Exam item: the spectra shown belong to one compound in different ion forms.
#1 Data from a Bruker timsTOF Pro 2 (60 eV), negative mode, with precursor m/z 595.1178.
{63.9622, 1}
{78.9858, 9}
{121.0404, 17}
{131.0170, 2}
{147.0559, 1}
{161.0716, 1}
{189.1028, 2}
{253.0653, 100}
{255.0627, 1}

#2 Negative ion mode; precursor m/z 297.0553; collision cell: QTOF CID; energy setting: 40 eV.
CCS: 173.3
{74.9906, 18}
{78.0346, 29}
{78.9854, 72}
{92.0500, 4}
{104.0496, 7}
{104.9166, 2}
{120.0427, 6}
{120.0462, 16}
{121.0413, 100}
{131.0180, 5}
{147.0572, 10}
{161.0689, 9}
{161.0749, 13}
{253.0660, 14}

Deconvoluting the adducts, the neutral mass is 298.0625 from 595.1178 as [2M-H]-; 298.0626 from 297.0553 as [M-H]-.
- Best-fit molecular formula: C12H14N2O5S
- Which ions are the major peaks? from the [M-H]- precursor, 253.0660 C11H13N2O3S-; 121.0413 C6H5N2O-; 78.9854 CH3O2S-; 78.0346 C5H4N-; 74.9906 C2H3OS-
- Proposed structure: CC1(NC(=O)c2cccc(C(=O)O)n2)CCS(=O)(=O)C1
